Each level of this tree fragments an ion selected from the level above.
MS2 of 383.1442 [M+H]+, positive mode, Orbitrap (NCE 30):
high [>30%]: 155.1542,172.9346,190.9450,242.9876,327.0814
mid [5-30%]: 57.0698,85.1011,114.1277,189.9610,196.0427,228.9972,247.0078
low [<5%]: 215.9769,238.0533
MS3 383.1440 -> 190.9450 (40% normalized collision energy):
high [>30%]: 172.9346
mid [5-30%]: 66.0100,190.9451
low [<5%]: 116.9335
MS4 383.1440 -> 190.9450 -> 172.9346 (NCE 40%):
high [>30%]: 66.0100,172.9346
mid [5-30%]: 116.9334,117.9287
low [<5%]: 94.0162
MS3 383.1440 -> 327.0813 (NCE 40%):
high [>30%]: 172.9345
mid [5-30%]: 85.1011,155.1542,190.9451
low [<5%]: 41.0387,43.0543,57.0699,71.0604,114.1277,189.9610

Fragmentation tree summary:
C17H28BrN4O+ -(C4H8)-> C13H20BrN4O+
Give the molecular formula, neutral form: C17H27BrN4O
In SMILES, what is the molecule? CCC(CC)CN(CCC#N)C(=O)c1nn(C(C)(C)C)cc1Br
Identified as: 4-bromo-1-tert-butyl-N-(2-cyanoethyl)-N-(2-ethylbutyl)-1H-pyrazole-3-carboxamide
